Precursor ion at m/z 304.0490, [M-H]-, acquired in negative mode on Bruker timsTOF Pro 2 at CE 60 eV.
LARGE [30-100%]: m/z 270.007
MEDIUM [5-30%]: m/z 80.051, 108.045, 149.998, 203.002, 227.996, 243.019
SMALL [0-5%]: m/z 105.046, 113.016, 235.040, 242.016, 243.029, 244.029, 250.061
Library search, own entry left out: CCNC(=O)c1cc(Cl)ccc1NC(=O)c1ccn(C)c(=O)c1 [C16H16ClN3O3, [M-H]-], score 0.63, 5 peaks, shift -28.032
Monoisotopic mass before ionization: 305.0567
Which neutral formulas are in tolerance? C11H16Cl2F3NO (+0.6 ppm), C14H12ClN3O3 (-1.5 ppm), C15H7F4N3 (-4.4 ppm), C14H11NO7 (+8.9 ppm); 58 CHNOPSFCl formulas within 10 ppm
Elemental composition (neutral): C14H12ClN3O3
Connectivity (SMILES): Cn1ccc(C(=O)Nc2cc(Cl)ccc2C(N)=O)cc1=O
